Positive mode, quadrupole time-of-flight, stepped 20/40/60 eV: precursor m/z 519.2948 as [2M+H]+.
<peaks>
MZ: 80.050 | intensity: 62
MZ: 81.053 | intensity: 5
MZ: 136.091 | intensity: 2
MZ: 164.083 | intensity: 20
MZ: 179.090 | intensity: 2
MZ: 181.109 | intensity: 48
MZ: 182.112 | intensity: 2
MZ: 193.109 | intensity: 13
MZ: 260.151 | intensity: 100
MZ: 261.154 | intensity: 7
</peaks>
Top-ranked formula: C13H17N5O
Ion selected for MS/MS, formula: C26H35N10O2+
What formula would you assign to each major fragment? 260.151 C13H18N5O+; 193.109 C9H13N4O+; 181.109 C8H13N4O+; 164.083 C8H10N3O+; 80.050 C5H6N+
Resolved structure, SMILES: Cn1cc(N2CCC(NCc3cc[nH]c3)C2=O)cn1
